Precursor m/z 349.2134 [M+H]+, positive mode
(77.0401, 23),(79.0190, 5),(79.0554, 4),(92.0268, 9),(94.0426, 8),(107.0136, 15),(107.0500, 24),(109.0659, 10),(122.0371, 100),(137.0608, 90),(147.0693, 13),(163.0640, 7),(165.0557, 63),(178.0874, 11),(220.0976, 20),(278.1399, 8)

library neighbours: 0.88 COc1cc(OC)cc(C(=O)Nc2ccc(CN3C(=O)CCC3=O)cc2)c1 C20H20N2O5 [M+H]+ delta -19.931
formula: C19H28N2O4
groups: amide, methoxy, tertiary amine, benzene ring, pyrrolidine
smiles: COc1cc(OC)cc(C(=O)N2CC(OC)CC2CN2CCCC2)c1
instrument: Bruker timsTOF Pro 2
collision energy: 60 eV
ccs: 189.6
